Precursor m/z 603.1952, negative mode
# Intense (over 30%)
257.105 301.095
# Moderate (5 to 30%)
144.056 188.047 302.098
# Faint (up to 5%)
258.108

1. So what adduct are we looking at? [2M-H]-
2. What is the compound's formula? C14H14N4O4
3. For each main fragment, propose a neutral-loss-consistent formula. 301.095 C14H13N4O4-, 257.105 C13H13N4O2-, 144.056 C8H6N3-
4. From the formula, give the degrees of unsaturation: 10
5. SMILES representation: O=C(O)C1COCCN1C(=O)c1cccc(-c2ncn[nH]2)c1
6. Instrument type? Bruker timsTOF Pro 2
7. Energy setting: 20/40/60 eV combined
8. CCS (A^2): 223.7
